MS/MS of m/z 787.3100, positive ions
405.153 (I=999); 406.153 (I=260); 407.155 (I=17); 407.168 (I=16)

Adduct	[2M+Na]+
Formula	C18H21F3N4O2
Rdbe	9
Instrument	Bruker timsTOF Pro 2
Collision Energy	stepped 20/40/60 eV
Ccs	282.5
